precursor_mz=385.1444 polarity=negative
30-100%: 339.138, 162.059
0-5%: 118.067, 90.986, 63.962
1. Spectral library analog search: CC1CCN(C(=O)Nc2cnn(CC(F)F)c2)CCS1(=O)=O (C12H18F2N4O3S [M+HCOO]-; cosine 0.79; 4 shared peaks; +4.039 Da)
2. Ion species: [M+HCOO]-
3. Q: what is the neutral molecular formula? C16H24N2O4S
4. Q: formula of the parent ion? C17H25N2O6S-
5. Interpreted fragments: 339.138 C16H23N2O4S-, 162.059 C6H12NO2S-, 90.986 C2H3O2S-, 63.962 O2S-
6. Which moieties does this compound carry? sulfone; methoxy; urea; benzene ring
7. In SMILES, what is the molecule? COC(CNC(=O)N1CCS(=O)(=O)CCC1C)c1ccccc1
8. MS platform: Bruker timsTOF Pro 2
9. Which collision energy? 20/40/60 eV combined
10. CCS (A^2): 184.1
